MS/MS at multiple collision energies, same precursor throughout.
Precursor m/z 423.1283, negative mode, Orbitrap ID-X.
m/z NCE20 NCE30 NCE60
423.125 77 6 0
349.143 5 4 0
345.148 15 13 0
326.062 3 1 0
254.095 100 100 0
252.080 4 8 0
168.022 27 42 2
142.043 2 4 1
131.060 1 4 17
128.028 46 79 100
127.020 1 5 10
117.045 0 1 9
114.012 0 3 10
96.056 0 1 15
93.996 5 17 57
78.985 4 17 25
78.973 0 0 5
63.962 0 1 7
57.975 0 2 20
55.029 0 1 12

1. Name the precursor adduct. [M-H]-
2. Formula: C17H24N6O3S2
3. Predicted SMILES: Cc1nnc(SCC(=O)Nc2ccccc2N2CCN(S(C)(=O)=O)CC2)n1C
